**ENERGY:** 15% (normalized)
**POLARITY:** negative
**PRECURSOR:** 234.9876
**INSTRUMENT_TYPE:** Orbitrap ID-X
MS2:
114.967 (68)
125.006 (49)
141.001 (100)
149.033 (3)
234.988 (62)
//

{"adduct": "[M-H]-", "fragments": "114.967 CHF2O2S-", "formula": "C8H6F2O4S", "groups": "carboxylic acid; sulfone; benzene ring", "smiles": "O=C(O)c1cccc(S(=O)(=O)C(F)F)c1"}
